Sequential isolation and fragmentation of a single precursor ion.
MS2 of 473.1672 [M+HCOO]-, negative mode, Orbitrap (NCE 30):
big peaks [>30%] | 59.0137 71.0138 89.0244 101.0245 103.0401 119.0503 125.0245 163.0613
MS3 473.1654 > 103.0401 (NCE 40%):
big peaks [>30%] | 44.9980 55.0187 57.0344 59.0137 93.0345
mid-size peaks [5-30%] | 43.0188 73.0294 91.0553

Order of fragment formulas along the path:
C21H29O12- -(C17H22O9)-> C4H7O3-
{"formula": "C20H28O10", "smiles": "C=Cc1ccc(OC2OC(COC3OC(C)C(O)C(O)C3O)C(O)C(O)C2O)cc1", "name": "beta-D-Glucopyranoside, 4-ethenylphenyl 6-O-(6-deoxy-alpha-L-mannopyranosyl)-"}
